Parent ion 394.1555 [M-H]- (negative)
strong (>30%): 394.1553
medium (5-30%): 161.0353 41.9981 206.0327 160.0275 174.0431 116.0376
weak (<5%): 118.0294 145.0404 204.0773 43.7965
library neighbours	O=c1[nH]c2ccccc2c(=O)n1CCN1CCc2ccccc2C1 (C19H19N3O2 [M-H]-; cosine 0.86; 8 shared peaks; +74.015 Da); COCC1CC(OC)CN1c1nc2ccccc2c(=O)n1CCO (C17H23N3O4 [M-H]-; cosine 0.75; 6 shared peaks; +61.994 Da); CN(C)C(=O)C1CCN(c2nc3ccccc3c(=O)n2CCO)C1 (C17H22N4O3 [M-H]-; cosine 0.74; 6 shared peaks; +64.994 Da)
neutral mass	395.1645
formula	C22H22FN3O3
fragments	174.0431 C9H6N2O2-; 161.0353 C8H5N2O2-; 160.0275 C8H4N2O2-; 116.0376 C7H4N2-; 41.9981 CNO-
class	Organooxygen compounds / Carbonyl compounds
groups	ketone; tertiary amine; benzene ring; piperidine; pyrimidine; aryl fluoride
smiles	c1cc(F)ccc1C(=O)C1CCN(CCn2c(=O)[nH]c3ccccc3c2=O)CC1
name	Ketanserin
instrument	Orbitrap ID-X
collision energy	NCE 20/60 merged
